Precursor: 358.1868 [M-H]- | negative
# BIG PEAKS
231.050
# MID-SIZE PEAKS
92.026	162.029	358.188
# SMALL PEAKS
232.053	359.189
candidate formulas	C16H24F3N5O (+2.2 ppm), C10H29N7O5S (-2.8 ppm), C16H27F2N5S (-4.0 ppm), C17H33Cl2F2N (-4.8 ppm), C13H28F3N5OS (-7.2 ppm); 41 CHNOPSFCl formulas within 10 ppm
formula	C16H24F3N5O
fragments	231.050 C8H6F3N4O-, 162.029 C5H3F3N3-, 92.026 C4H2N3-
groups	urea; pyrimidine; trifluoromethyl
smiles	CC1(C)CCCN(C(=O)NCCNc2nccc(C(F)(F)F)n2)CC1
instrument	Bruker timsTOF Pro 2
collision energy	stepped 20/40/60 eV
ccs	182.5
